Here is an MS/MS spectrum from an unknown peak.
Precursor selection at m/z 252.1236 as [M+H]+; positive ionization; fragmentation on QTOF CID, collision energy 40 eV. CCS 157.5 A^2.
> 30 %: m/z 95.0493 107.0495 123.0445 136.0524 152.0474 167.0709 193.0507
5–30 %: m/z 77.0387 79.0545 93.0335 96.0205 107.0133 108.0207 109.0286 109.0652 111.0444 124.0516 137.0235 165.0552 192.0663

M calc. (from [M+H]+): 252.1236 - 1.0073 = 251.1163 Da
Even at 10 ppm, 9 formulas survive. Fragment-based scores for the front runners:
C13H17NO4 +2.3 ppm, 100%
C11H19F2NOS +3.1 ppm, 57%
C8H18ClN5O2 +5.7 ppm, 51%
C7H18N5O3P +6.4 ppm, 65%
Going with C13H17NO4 here - most fragments fit it, +2.3 ppm off, RDBE 6.
Peak-by-peak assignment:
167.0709 C9H11O3+, loss of C4H7NO
136.0524 C8H8O2+, loss of C5H10NO2
123.0445 C7H7O2+, loss of C6H11NO2
107.0495 C7H7O+, loss of C6H11NO3
95.0493 C6H7O+, loss of C7H11NO3
Bond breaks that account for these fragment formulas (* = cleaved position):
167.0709 *c1cc(OC)c2c(c1)OCCO2
136.0524 *c1cc(*)c2c(c1)OCCO2
Annotated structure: 8-methoxy-N-(propan-2-yl)-2,3-dihydro-1,4-benzodioxine-6-carboxamide (C13H17NO4), COc1cc(C(=O)NC(C)C)cc2c1OCCO2
